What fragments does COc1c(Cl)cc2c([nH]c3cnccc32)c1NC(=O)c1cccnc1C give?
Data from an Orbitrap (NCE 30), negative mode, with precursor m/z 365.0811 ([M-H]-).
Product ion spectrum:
m/z  INTENSITY [%]
258.0056  3
271.0731  4
272.0220  7
306.0423  5
307.0505  14
314.0797  100
322.0614  8
333.0534  14
350.0557  86
365.0793  59
